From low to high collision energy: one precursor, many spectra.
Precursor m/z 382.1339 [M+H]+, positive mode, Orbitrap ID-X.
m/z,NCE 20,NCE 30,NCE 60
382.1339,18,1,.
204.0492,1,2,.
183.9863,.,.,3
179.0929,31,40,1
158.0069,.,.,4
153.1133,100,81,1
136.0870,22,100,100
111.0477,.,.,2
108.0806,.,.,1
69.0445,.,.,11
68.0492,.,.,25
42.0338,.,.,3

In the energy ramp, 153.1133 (C7H13N4+) starts as the base peak and 136.0870 (C7H10N3+) ends as it.
Which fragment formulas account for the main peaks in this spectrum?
179.0929 C8H11N4O+, 153.1133 C7H13N4+, 136.0870 C7H10N3+, 69.0445 C3H5N2+, 68.0492 C4H6N+
Write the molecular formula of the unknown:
C16H20FN5O3S
Inferred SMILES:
CCS(=O)(=O)c1cc(F)ccc1NC(=O)NC1CCCn2nc(C)nc21
